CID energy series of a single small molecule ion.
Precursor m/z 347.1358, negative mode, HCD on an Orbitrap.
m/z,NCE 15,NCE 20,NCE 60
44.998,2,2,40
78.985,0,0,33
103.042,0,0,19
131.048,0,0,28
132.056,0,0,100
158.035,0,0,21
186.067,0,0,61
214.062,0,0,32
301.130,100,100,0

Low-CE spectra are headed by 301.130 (C15H17N4O3-); high-CE spectra are headed by 132.056 (C7H6N3-).
Adduct	[M+HCOO]-
Formula	C15H18N4O3
Smiles	COCCN1CC(C(=O)Nc2ccc3[nH]ncc3c2)CC1=O
